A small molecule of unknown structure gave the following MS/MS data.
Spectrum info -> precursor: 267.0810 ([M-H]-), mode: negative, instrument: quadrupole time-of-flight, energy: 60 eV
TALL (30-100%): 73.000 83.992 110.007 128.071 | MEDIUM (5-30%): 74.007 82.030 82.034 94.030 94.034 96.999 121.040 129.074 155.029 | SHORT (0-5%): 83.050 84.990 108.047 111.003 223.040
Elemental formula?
C12H16N2O3S
Structure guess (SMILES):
O=C(O)C1CCCN(C(=O)CCc2nccs2)C1
